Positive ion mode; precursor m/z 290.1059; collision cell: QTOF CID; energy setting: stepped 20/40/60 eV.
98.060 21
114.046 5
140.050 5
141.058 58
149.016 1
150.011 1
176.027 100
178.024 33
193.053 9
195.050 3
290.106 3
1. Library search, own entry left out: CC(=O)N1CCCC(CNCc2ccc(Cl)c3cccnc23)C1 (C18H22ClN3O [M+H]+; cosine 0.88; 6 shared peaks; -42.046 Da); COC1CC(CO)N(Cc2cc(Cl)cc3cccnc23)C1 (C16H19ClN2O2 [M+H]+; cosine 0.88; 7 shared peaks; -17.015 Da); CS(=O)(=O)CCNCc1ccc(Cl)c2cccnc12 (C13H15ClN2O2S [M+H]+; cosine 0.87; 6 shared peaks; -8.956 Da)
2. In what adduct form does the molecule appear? [M+H]+
3. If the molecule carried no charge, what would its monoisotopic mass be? 289.0982
4. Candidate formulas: C15H16ClN3O (+1.5 ppm), C9H17F2NO7 (+4.5 ppm), C11H22Cl2FNO2 (-8.8 ppm), C10H18F3NO3S (+9.3 ppm); 36 CHNOPSFCl formulas within 10 ppm
5. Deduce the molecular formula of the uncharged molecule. C15H16ClN3O
6. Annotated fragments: 193.053 C10H10ClN2+; 176.027 C10H7ClN+; 141.058 C10H7N+; 140.050 C10H6N+; 98.060 C5H8NO+
7. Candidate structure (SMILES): CN1CC(NCc2ccc(Cl)c3cccnc23)CC1=O
